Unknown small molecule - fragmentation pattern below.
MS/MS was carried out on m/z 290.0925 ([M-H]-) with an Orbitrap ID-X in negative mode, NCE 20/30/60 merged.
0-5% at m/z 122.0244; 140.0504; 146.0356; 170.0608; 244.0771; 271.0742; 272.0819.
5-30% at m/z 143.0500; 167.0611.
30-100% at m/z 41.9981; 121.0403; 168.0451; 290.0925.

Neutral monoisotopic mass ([M-H]-): 290.0925 + 1.0073 = 291.0998 Da
Formula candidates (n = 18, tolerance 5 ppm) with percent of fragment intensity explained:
C17H13N3O2 -3.4 ppm, 100%
C8H15FN7O2P -3.8 ppm, 100%
C9H15ClFN7O -4.4 ppm, 99%
Equal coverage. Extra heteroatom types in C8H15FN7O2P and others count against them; C17H13N3O2 stands (-3.4 ppm, RDBE 13).
Main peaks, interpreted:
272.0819 C17H10N3O-, loss of water (H2O)
168.0451 C11H6NO-, loss of C6H6N2O
167.0611 C11H7N2-, loss of C6H5NO2
143.0500 C10H7O-, loss of C7H5N3O
140.0504 C10H6N-, loss of C7H6N2O2
121.0403 C6H5N2O-, loss of C11H7NO
41.9981 CNO-, loss of C16H12N2O; cyanate
Pieces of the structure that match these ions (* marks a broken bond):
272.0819 *c1ccc2ccccc2c1C=NNC(=O)c1ccncc1
168.0451 *N=Cc1c(O)ccc2ccccc12
167.0611 *NN=Cc1c(*)ccc2ccccc12
143.0500 *c1c(O)ccc2ccccc12
So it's O=C(NN=Cc1c(O)ccc2ccccc12)c1ccncc1, which fits C17H13N3O2.
Which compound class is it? Naphthalenes / Naphthols and derivatives
